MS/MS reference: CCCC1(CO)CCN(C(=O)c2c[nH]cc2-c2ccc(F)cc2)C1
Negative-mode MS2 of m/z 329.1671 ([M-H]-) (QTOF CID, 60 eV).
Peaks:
133.0454 9
158.0409 53
160.0568 100
185.0512 8
186.0360 13
188.0511 8
200.0390 2
200.0528 4
215.0634 3
269.1096 37
297.1391 3
CCS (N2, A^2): 179.9
